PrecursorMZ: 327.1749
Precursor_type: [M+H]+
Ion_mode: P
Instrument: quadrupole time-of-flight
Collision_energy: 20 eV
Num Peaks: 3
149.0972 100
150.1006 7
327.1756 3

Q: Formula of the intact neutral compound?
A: C16H26N2O3S
Q: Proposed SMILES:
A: CCNS(=O)(=O)C1CCN(Cc2cc(C)c(OC)c(C)c2)C1
Q: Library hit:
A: N-ethyl-1-[(4-methoxy-3,5-dimethylphenyl)methyl]pyrrolidine-3-sulfonamide
